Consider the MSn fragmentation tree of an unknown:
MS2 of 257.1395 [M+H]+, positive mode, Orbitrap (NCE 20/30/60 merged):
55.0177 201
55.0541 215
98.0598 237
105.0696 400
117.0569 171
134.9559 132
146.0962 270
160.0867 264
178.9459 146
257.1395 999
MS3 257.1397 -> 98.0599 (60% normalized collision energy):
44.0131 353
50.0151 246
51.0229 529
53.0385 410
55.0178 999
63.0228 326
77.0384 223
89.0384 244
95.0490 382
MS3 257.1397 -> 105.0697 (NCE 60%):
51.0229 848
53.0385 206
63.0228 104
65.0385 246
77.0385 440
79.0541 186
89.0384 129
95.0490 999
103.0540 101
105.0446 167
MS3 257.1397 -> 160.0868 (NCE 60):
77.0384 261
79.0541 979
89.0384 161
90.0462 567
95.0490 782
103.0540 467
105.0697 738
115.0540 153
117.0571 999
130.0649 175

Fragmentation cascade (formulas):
C14H17N4O+ -(C9H9N3)-> C5H8NO+
C14H17N4O+ -(C5H7NO)-> C9H10N3+
Predicted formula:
C14H16N4O
Elucidated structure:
Cc1ccc(-c2cn(CC3CNC(=O)C3)nn2)cc1
